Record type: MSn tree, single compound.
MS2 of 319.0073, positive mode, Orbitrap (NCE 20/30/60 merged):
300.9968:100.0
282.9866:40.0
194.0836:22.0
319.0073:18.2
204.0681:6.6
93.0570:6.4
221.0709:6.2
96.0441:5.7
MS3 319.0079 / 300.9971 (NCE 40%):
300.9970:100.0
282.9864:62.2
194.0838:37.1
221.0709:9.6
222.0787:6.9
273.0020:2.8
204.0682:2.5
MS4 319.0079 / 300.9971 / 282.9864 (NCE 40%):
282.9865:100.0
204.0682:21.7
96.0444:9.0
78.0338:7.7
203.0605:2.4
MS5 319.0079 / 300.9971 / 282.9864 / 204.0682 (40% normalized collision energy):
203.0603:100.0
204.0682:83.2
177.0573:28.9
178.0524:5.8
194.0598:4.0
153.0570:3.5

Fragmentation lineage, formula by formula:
C14H12BrN2O2+, minus H2O gives C14H10BrN2O+, minus H2O gives C14H8BrN2+, minus Br gives C14H8N2+
Adduct	[M+H]+
Formula	C14H11BrN2O2
Class	Indoles and derivatives / Indolines
Smiles	O=C1Nc2ccc(Br)cc2C1(O)Cc1ccccn1
